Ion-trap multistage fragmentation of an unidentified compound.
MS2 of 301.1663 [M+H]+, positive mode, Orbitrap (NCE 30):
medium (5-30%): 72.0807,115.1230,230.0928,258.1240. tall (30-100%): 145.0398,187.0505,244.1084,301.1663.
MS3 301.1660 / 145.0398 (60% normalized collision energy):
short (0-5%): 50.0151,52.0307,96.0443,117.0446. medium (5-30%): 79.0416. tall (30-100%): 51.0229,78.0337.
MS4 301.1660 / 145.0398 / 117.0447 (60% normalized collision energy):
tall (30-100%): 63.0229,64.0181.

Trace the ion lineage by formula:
C16H21N4O2+, minus C8H16N2O gives C8H5N2O+, minus CO gives C7H5N2+
formula	C16H20N4O2
smiles	n1oc(C)c(C(=O)N2CCCN(C)CC2)c1-c1cccnc1
